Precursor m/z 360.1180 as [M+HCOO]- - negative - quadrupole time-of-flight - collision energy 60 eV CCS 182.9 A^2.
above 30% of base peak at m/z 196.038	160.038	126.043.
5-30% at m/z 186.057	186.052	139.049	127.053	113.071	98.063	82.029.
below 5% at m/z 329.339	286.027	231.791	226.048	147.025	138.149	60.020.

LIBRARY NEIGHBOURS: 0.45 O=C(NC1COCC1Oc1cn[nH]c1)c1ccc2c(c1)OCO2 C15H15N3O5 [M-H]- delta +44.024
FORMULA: C14H16F3N3O2
FRAGMENTS: 196.038 C10H5F3N-; 186.057 C11H8NO2-; 160.038 C7H5F3N-; 126.043 C5H6N2O2-; 98.063 C5H8NO-
SMILES: CCNC(=O)NC1CCN(c2ccc(C(F)(F)F)cc2)C1=O
